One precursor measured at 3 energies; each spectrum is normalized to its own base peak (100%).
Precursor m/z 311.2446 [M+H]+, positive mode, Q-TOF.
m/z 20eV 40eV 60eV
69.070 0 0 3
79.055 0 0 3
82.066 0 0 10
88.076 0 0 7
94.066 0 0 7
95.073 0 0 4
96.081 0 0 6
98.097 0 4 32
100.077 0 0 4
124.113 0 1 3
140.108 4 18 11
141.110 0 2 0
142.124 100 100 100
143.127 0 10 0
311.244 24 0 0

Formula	C16H30N4O2
Smiles	CN(Cc1noc(C(C)(C)C)n1)CC1CCN(CCO)CC1
